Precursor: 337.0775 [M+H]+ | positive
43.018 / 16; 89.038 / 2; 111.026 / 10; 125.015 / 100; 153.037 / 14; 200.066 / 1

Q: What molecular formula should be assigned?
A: C16H17ClN2O2S
Q: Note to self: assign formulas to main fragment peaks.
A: 153.037 C8H9OS+; 125.015 C7H6Cl+; 111.026 C6H7S+; 43.018 C2H3O+
Q: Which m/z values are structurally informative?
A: 125.015 = chlorobenzyl
Q: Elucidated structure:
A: CC(=O)c1ccc(CCNC(=O)NCc2ccc(Cl)cc2)s1
Q: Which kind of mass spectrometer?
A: Orbitrap ID-X
Q: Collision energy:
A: NCE 60
